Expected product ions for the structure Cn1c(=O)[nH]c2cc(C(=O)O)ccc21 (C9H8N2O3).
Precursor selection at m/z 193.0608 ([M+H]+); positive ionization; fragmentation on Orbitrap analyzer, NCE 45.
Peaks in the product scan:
s > 30 %: m/z 79.0174	94.0647	97.0281	107.0601	125.0229	134.0469	149.0704	193.0608
